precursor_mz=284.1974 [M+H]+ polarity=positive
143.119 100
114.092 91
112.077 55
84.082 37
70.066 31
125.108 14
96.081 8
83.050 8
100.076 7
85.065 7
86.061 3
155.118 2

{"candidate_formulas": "C14H25N3O3 (+1.9 ppm), C9H26ClN7O (+4.9 ppm), C8H26N7O2P (+5.5 ppm), C12H22FN7 (-6.9 ppm), C14H28ClF2N (+8.1 ppm); 8 CHNOPSFCl formulas within 10 ppm", "formula": "C14H25N3O3", "diagnostic_ions": "84.082 = tetrahydropyridinium (piperidine type)", "groups": "amide, secondary amine, piperidine", "smiles": "C(NCC(=O)N1CCCC(C(=O)NC)C1)C1CCCO1", "instrument": "Bruker timsTOF Pro 2", "collision_energy": "40 eV", "ccs": "167.8"}
